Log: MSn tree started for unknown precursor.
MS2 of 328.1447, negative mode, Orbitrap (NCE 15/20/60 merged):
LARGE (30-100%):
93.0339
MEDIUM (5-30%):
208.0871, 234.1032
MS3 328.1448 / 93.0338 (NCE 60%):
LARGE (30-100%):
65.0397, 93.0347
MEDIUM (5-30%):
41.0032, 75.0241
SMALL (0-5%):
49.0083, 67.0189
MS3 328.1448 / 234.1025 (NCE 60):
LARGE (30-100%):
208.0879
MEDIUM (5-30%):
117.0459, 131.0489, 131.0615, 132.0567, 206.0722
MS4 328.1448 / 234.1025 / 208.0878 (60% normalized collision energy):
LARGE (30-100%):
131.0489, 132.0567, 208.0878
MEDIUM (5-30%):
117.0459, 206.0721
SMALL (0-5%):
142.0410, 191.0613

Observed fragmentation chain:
C21H18N3O-, minus C15H13N3 gives C6H5O-
C21H18N3O-, minus C6H6O gives C15H12N3-, minus C2H2 gives C13H10N3-
ADDUCT	[M-H]-
FORMULA	C21H19N3O
SMILES	c1ccccc1Nc1nc2ccccc2n1CCOc1ccccc1
